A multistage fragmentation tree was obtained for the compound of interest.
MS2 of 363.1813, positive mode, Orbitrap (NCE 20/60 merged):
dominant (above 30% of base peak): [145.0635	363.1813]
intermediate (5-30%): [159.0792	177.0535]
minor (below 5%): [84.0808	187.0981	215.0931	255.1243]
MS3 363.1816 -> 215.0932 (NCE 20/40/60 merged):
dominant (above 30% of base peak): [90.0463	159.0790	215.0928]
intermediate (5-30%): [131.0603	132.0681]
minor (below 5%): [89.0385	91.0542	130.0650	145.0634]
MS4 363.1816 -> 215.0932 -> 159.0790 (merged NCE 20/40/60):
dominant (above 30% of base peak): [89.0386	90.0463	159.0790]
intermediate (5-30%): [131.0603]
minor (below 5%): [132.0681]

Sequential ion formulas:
C21H23N4O2+ -(C10H12O)-> C11H11N4O+
So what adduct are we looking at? [M+H]+. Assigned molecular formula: C21H22N4O2. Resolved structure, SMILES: O=C(c1ccc(-n2cnnc2)cc1)N1CCC(C(O)c2ccccc2)CC1.
